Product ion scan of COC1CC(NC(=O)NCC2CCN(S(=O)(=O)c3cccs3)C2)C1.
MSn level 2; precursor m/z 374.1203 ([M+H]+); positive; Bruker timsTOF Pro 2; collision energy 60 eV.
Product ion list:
strong (>30%): 98.9909 146.9578 [C4H3O2S2+]
medium (5-30%): 82.9960 [C4H3S+] 85.0662 [C5H9O+]
weak (<5%): 80.0498 [C5H6N+] 82.0658 [C5H8N+] 83.0728 [C5H9N+] 125.0323 175.9860
